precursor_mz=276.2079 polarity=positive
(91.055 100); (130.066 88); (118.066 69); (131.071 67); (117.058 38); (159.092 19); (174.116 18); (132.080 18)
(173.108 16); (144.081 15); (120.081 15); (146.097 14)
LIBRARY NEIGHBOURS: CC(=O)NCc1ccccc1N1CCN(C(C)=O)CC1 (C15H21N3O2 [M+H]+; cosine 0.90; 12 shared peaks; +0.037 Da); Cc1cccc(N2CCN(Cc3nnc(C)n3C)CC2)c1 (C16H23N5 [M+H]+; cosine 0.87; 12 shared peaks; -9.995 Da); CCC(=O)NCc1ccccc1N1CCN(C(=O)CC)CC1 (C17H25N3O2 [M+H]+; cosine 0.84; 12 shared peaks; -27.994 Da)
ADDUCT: [M+H]+
CANDIDATE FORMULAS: C14H30NO2P (-2.9 ppm), C16H25N3O (+3.1 ppm), C15H30ClNO (-3.5 ppm), C9H22FN9 (+8.7 ppm), C13H29N3OS (-9.1 ppm); 6 CHNOPSFCl formulas within 10 ppm
FORMULA: C16H25N3O
FRAGMENTS: 174.116 C11H14N2+; 173.108 C11H13N2+; 159.092 C10H11N2+; 132.080 C9H10N+; 130.066 C9H8N+; 118.066 C8H8N+; 117.058 C8H7N+; 91.055 C7H7+
SMILES: CCCC(=O)NCc1ccccc1N1CCN(C)CC1
NAME: N-{[2-(4-methylpiperazin-1-yl)phenyl]methyl}butanamide
INSTRUMENT: Bruker timsTOF Pro 2
COLLISION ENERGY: 60 eV
CCS: 163.3
